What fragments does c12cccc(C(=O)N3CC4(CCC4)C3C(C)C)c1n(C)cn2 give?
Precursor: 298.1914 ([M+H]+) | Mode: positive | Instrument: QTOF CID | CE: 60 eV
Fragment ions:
strong (>30%): 131.0612 [C8H7N2+] 132.0687 [C8H8N2+]
medium (5-30%): 188.0822 [C10H10N3O+]
weak (<5%): 92.0497 [C6H6N+] 104.0503 [C7H6N+] 159.0559 [C9H7N2O+] 176.0823 [C9H10N3O+]
CCS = 175.6
